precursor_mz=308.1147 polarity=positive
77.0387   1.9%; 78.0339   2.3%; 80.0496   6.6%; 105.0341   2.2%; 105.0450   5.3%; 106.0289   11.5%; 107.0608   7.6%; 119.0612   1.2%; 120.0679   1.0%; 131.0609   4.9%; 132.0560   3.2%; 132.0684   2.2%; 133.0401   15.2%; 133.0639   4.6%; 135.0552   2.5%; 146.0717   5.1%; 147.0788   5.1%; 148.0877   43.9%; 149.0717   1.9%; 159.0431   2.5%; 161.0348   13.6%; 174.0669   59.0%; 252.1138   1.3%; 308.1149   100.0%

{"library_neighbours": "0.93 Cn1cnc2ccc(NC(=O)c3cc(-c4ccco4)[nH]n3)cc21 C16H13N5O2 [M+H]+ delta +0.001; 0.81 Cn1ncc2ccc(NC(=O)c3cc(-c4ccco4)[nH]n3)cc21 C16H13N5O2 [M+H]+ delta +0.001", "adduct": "[M+H]+", "candidate_formulas": "C16H13N5O2 (+1.6 ppm), C10H20F3NO4S (+3.0 ppm), C11H21F4NS2 (+7.4 ppm), C14H12F3N5 (+9.6 ppm); 39 CHNOPSFCl formulas within 10 ppm", "formula": "C16H13N5O2", "rdbe": "13", "name": "5-(furan-2-yl)-N-(1-methyl-1H-1,3-benzodiazol-5-yl)-1H-pyrazole-3-carboxamide", "smiles": "Cn1cnc2cc(NC(=O)c3cc(-c4ccco4)[nH]n3)ccc21", "instrument": "Bruker timsTOF Pro 2", "collision_energy": "20/40/60 eV combined", "ccs": "177.1"}
